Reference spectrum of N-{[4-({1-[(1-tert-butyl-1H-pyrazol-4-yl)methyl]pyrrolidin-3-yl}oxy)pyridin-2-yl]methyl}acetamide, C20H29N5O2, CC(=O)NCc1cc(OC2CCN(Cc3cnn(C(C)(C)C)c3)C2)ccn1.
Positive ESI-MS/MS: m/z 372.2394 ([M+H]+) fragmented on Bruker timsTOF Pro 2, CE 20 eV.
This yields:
81.0455   21 C4H5N2+
137.1079   100 C8H13N2+
150.1030   3 C8H12N3+
167.0820   2 C8H11N2O2+
206.1657   41 C12H20N3+
372.2400   34 C20H30N5O2+
